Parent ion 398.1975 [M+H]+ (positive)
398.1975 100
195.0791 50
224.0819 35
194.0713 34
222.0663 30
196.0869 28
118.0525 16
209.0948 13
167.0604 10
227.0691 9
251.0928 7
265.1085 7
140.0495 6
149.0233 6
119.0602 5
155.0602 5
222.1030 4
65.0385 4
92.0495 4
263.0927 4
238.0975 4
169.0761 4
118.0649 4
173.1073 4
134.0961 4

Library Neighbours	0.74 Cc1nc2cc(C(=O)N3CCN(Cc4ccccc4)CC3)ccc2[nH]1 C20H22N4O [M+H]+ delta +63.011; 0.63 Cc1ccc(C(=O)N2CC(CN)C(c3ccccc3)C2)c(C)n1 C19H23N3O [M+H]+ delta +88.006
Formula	C24H23N5O
Fragments	251.0928 C14H11N4O+; 224.0819 C13H10N3O+; 222.0663 C13H8N3O+; 196.0869 C12H10N3+; 195.0791 C12H9N3+; 194.0713 C12H8N3+; 167.0604 C11H7N2+; 118.0525 C7H6N2+
Smiles	Cc1ccccc1N1CCN(C(=O)c2ccc(-n3cnc4ccccc43)nc2)CC1
Instrument	Orbitrap ID-X, MSn scans merged into one pseudo-MS2
Collision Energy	NCE 15/20/40/60 merged
